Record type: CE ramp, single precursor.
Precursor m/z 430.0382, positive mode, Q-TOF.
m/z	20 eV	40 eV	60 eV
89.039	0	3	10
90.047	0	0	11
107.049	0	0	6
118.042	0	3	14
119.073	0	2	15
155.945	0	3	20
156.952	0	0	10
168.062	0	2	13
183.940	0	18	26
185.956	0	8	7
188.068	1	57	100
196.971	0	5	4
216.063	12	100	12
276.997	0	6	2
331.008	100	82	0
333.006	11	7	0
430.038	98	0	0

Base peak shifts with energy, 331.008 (C15H12BrN2O2+) first, then 188.068 (C9H9F3N+) at the top of the ramp.
ADDUCT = [M+H]+
FORMULA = C17H15BrF3N3O2
SMILES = CN(Cc1ccc(C(=O)NCC(F)(F)F)cc1)C(=O)c1cncc(Br)c1
